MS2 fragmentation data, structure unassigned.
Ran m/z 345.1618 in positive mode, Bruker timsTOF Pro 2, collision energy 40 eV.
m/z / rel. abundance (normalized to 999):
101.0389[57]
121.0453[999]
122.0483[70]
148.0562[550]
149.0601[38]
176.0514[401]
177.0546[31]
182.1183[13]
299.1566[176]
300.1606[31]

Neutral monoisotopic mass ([M+H]+): 345.1618 - 1.0073 = 344.1545 Da
Mass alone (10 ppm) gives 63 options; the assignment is C19H21FN2O3, error +2.6 ppm, RDBE 10.
Fragment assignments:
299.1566 C18H20FN2O+, loss of formic acid (or H2O + CO) (CH2O2)
176.0514 C10H7FNO+, loss of C9H15NO2
148.0562 C9H7FN+, loss of C10H15NO3
101.0389 C8H5+, loss of C11H17FN2O3
Likely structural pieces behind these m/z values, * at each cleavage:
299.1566 *C1CC2CCCCC2N1Cc1coc(-c2cccc(F)c2)n1
176.0514 *Cc1coc(-c2cccc(F)c2)n1
The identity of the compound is O=C(O)C1CC2CCCCC2N1Cc1coc(-c2cccc(F)c2)n1, formula C19H21FN2O3.
